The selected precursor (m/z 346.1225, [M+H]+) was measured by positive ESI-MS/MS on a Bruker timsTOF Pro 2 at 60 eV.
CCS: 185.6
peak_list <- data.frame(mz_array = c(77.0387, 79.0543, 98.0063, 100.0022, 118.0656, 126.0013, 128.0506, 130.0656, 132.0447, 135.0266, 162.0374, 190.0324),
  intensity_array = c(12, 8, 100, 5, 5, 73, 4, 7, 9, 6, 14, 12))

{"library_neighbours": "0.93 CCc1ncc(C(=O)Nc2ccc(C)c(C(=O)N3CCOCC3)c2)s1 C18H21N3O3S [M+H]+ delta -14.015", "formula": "C17H19N3O3S", "fragments": "132.0447 C8H6NO+; 130.0656 C9H8N+; 126.0013 C5H4NOS+; 98.0063 C4H4NS+; 77.0387 C6H5+", "smiles": "Cc1ncc(C(=O)Nc2ccc(C)c(C(=O)N3CCOCC3)c2)s1"}
